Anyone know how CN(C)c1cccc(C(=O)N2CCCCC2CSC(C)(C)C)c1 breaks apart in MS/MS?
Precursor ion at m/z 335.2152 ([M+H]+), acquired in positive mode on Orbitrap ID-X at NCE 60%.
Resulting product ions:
strong (>30%): 120.080 148.075
medium (5-30%): 245.165 138.091 79.054 42.034
weak (<5%): 57.069 81.069 93.069
